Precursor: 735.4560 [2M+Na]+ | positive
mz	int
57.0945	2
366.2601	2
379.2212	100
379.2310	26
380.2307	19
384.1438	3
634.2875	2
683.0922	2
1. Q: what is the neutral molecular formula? C19H28N6O
2. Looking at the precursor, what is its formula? C38H56N12NaO2+
3. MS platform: Bruker timsTOF Pro 2
4. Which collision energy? 40 eV
5. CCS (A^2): 277.0
